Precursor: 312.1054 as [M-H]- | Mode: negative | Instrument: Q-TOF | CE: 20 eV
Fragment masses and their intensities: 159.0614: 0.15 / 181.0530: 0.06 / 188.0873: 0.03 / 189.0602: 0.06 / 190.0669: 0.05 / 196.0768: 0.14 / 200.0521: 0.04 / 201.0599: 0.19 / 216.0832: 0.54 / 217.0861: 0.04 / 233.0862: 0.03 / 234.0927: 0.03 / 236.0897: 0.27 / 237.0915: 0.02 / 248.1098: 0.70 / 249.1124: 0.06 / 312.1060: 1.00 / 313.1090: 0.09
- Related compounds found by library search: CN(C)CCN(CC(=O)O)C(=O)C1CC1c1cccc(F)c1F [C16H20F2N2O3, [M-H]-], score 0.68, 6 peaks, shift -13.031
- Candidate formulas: C15H17F2NO4 (+0.4 ppm), C13H20ClN5S (-0.4 ppm), C12H18F3NO5 (-3.3 ppm), C15H18ClF2N3 (-9.8 ppm); 41 CHNOPSFCl formulas within 10 ppm
- What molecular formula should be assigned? C15H17F2NO4
- Ion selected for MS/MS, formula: C15H16F2NO4-
- Main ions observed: 236.0897 C13H12F2NO-; 216.0832 C13H11FNO-; 201.0599 C12H8FNO-; 200.0521 C12H7FNO-; 190.0669 C11H9FNO-
- Inferred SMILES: COCCN(CC(=O)O)C(=O)C1CC1c1c(F)cccc1F
